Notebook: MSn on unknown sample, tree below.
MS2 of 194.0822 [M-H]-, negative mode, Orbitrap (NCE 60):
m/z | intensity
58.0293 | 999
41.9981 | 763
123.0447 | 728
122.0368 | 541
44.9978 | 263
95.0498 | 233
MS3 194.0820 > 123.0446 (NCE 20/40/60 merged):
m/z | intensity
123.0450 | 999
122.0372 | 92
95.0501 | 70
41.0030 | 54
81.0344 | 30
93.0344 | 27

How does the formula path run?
C10H12NO3- -(C3H5NO)-> C7H7O2-
Formula	C10H13NO3
Class	Phenols / Benzenediols
Np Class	Alkaloids / Tyrosine alkaloids
Smiles	CC(=O)NCCc1ccc(O)c(O)c1
Name	N-Acetyldopamine
